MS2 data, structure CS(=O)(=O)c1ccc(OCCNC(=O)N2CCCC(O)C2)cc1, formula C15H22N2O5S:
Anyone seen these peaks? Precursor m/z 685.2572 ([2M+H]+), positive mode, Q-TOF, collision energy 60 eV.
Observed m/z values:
30-100%:
84.081 [C5H10N+],102.093 [C5H12NO+]
5-30%:
110.063,128.065,128.072 [C6H10NO2+],130.076,216.070 [C9H14NO3S+]
0-5%:
85.077 [C4H9N2+],153.101 [C8H13N2O+],216.067 [C12H10NO3+]
Collision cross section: 239.1
